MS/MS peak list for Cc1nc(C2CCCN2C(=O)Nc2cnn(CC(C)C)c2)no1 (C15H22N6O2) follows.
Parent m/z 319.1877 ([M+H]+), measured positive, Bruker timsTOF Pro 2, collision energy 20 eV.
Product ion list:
tall, > 30 %	70.0653 [C4H8N+], 154.0982 [C7H12N3O+], 166.0981 [C8H12N3O+], 180.0774 [C8H10N3O2+], 319.1880 [C15H23N6O2+]
medium, 5–30 %	138.0667 [C6H8N3O+]
short, ≤ 5 %	110.0352 [C4H4N3O+], 235.1553 [C12H19N4O+]
CCS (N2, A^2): 181.9
